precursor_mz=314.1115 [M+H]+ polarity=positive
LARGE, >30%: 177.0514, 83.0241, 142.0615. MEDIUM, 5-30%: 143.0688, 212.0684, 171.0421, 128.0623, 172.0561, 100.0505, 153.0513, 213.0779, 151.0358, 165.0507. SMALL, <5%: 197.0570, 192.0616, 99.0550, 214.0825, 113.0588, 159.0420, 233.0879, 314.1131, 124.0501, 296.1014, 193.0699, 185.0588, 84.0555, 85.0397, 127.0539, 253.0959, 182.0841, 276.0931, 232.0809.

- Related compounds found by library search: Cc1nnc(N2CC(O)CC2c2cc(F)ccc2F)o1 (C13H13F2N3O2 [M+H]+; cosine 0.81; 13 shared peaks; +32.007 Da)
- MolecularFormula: C14H14F3N3O2
- Structure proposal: Cc1nnc(N2CC(O)CC2c2cccc(C(F)(F)F)c2)o1
- What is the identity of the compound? 1-(5-methyl-1,3,4-oxadiazol-2-yl)-5-[3-(trifluoromethyl)phenyl]pyrrolidin-3-ol
- Instrument: Bruker timsTOF Pro 2
- CE: 40 eV
- CCS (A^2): 166.6
